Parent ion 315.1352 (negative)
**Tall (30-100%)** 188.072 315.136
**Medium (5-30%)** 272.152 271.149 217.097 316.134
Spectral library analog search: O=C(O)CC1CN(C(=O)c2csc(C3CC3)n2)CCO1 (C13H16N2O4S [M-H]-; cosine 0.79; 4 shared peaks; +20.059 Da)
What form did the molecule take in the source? [M-H]-
Possible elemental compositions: C17H20N2O4 (+0.5 ppm), C9H24N4O6S (+2.6 ppm), C14H27ClF2OS (-4.6 ppm); 47 CHNOPSFCl formulas within 10 ppm
Formula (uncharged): C17H20N2O4
Interpreted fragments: 217.097 C12H13N2O2-; 188.072 C11H10NO2-
Translate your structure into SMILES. O=C(O)c1cccc(CNC(=O)C2CC(=O)N(CC3CC3)C2)c1
MS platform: Bruker timsTOF Pro 2
Collision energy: 20 eV
CCS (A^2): 185.2
